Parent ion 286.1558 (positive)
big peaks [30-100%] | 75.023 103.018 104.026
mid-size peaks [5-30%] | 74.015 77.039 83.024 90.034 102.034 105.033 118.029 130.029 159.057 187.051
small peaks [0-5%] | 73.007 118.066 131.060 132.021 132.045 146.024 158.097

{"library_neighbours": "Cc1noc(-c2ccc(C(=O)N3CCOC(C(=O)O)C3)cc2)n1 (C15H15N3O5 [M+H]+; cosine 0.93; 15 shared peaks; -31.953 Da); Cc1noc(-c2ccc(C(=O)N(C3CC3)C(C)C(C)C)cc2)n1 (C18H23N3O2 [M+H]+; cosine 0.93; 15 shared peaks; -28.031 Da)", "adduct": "[M+H]+", "formula": "C16H19N3O2", "fragments": "159.057 C9H7N2O+; 105.033 C7H5O+; 103.018 C7H3O+; 102.034 C7H4N+; 90.034 C6H4N+; 77.039 C6H5+; 75.023 C6H3+; 74.015 C6H2+", "diagnostic_ions": "105.033 = benzoyl, 77.039 = phenyl", "groups": "amide; benzene ring", "name": "1-[4-(3-methyl-1,2,4-oxadiazol-5-yl)benzoyl]azepane", "smiles": "Cc1noc(-c2ccc(C(=O)N3CCCCCC3)cc2)n1", "instrument": "Bruker timsTOF Pro 2", "collision_energy": "60 eV", "ccs": "172.4"}
